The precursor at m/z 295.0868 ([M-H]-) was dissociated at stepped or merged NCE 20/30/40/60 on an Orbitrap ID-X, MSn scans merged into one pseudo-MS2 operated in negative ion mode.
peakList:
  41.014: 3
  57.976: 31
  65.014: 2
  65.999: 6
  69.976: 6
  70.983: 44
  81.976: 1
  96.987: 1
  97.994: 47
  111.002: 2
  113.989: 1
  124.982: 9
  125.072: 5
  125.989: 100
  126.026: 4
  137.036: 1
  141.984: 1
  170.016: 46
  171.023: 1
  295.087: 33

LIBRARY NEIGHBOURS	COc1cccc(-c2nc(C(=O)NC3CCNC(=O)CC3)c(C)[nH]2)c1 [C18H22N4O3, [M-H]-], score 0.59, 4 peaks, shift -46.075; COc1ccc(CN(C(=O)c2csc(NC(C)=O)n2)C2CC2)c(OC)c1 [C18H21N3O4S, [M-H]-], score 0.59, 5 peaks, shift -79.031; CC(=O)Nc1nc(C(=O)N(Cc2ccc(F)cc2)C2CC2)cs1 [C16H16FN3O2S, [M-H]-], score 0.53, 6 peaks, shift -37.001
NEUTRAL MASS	296.0943
FORMULA	C12H16N4O3S
PRECURSOR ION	C12H15N4O3S-
RDBE	7
GROUPS	ester; imidazole
SMILES	CCOC(=O)c1ncn2nc(NCC3CCCO3)sc12
